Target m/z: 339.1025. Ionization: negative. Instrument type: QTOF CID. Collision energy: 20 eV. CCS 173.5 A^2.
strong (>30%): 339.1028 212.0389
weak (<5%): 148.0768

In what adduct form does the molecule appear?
[M-H]-
Monoisotopic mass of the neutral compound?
340.1093
What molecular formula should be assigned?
C15H20N2O5S
What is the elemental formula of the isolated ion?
C15H19N2O5S-
Assign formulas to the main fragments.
212.0389 C9H10NO3S-, 148.0768 C9H10NO-
Functional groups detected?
carboxylic acid; amide; sulfonamide; benzene ring; piperidine
Structure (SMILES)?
CC(=O)Nc1cc(S(=O)(=O)N2CCCCC2C(=O)O)ccc1C
